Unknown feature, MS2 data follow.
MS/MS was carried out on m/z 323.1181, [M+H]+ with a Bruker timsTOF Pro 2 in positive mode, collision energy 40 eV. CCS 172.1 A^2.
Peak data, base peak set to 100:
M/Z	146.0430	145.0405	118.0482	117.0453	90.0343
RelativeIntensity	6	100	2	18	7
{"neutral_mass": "322.1100", "fragments": "145.0405 C8H5N2O+, 117.0453 C7H5N2+", "formula": "C14H18N4O3S", "groups": "amide, sulfonamide, benzene ring, pyrrolidine, pyrazole", "smiles": "CCNS(=O)(=O)C1CCN(C(=O)c2cccc3cn[nH]c23)C1"}
